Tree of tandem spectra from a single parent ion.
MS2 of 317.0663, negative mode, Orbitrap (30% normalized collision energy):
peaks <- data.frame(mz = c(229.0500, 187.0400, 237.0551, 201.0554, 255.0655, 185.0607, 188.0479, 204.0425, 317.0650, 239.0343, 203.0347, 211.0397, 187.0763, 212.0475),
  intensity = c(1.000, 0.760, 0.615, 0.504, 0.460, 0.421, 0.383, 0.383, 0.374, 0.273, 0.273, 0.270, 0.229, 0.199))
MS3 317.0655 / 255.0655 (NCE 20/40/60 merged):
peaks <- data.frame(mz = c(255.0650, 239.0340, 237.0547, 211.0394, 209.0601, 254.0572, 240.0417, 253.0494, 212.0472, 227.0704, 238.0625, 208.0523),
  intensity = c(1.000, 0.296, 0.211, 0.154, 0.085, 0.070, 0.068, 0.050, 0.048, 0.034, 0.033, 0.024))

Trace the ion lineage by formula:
C16H13O7-, minus CH2O3 gives C15H11O4-
1. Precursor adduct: [M-H]-
2. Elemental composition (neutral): C16H14O7
3. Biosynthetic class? Polyketides; Naphthalenes; Naphthoquinones
4. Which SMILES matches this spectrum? CC1OC(CC(=O)O)CC23OC12C(=O)c1c(O)cccc1C3=O
5. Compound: Nanaomycin E
